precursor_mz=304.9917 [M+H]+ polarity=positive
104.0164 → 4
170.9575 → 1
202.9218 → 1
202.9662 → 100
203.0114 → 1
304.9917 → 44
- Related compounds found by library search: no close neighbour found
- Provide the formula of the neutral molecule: C11H10Cl2N2O2S
- Enter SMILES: COc1c(Cl)cc(C(=O)NC2=NCCS2)cc1Cl
- Instrument: Orbitrap ID-X
- Which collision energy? NCE 20%
